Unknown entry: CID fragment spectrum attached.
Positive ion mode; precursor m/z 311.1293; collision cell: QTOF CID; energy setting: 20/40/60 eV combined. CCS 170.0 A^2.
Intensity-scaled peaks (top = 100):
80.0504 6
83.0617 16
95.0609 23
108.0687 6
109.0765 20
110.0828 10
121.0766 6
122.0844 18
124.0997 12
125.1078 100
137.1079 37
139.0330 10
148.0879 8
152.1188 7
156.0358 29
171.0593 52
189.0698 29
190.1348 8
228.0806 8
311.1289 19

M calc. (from [M+H]+): 311.1293 - 1.0073 = 310.1220 Da
The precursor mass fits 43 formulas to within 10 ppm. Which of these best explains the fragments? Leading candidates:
C9H19FN6O3S -1.0 ppm, 95%
C10H23N4O3PS -2.7 ppm, 95%
C12H18N6O2S +2.7 ppm, 97%
C9H16F2N6O4 +6.2 ppm, 95%
C14H19ClN4O2 +7.6 ppm, 95%
Formula C12H18N6O2S matches the most product ion signal (+2.7 ppm, 7 rings plus double bonds).
Top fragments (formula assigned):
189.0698 C7H13N2O2S+, loss of C5H6N4
171.0593 C7H11N2OS+, loss of C5H8N4O
139.0330 C6H7N2S+, loss of C6H12N4O2
125.1078 C7H13N2+, loss of C5H6N4O2S
124.0997 C7H12N2+, loss of C5H7N4O2S
122.0844 C7H10N2+, loss of C5H9N4O2S
110.0828 C6H10N2+, loss of C6H9N4O2S
109.0765 C6H9N2+, loss of C6H10N4O2S
83.0617 C4H7N2+, loss of C8H12N4O2S
Possible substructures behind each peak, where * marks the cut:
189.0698 *S(=O)(=O)c1ncc(C(C)C)n1C
125.1078 *c1ncc(C(C)C)n1C
124.0997 *c1ncc(C(C)C)n1C
122.0844 *c1ncc(C(C)C)n1C
Result: 1-cyclopropyl-5-({[1-methyl-5-(propan-2-yl)-1H-imidazol-2-yl]sulfonyl}methyl)-1H-1,2,3,4-tetrazole | C12H18N6O2S | CC(C)c1cnc(S(=O)(=O)Cc2nnnn2C2CC2)n1C
